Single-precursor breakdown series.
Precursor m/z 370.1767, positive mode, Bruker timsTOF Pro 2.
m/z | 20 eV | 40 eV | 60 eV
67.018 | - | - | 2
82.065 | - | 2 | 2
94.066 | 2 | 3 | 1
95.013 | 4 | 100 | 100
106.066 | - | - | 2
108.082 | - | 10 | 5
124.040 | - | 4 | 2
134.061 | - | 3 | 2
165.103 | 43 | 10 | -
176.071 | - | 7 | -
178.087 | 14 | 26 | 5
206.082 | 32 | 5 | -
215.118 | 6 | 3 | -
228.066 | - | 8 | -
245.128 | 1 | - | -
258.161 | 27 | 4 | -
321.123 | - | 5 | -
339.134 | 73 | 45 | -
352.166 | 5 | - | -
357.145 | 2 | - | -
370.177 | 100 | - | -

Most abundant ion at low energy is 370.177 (C20H24N3O4+); at high energy it is 95.013 (C5H3O2+).
Adduct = [M+H]+
Fragments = 339.134 C19H19N2O4+; 258.161 C15H20N3O+; 206.082 C11H12NO3+; 178.087 C10H12NO2+; 165.103 C9H13N2O+; 95.013 C5H3O2+
Formula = C20H23N3O4
Smiles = CNC(=O)c1ccc(C)c(NC(=O)C2CCN(C(=O)c3ccoc3)CC2)c1
Name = 1-(furan-3-carbonyl)-N-[2-methyl-5-(methylcarbamoyl)phenyl]piperidine-4-carboxamide
